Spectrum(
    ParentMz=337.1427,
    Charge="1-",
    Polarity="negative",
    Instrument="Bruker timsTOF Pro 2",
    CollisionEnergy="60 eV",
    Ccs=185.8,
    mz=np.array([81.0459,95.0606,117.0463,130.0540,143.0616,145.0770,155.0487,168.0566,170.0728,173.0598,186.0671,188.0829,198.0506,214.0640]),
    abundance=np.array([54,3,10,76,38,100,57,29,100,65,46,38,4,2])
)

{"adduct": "[M-H]-", "candidate_formulas": "C16H31ClOS2 (-1.5 ppm), C16H22F4O3 (-1.6 ppm), C17H18N6O2 (+2.5 ppm), C13H23F5O4 (-5.0 ppm); 55 CHNOPSFCl formulas within 10 ppm", "formula": "C17H18N6O2", "precursor_ion": "C17H17N6O2-", "smiles": "CCn1cc(C(=O)Nc2cc(C(N)=O)ccc2-n2cc(C)cn2)cn1"}
